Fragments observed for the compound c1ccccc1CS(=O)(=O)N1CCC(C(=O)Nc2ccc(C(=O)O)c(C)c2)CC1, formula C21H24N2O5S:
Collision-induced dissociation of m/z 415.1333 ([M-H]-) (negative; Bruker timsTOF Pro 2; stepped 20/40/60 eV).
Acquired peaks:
106.0659:182(C7H8N-) 170.0276:46(C7H8NO2S-) 216.1242:25 217.1341:496(C13H17N2O-) 261.1236:662(C14H17N2O3-) 371.1452:23(C20H23N2O3S-) 415.1324:1000(C21H23N2O5S-)
CCS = 211.6
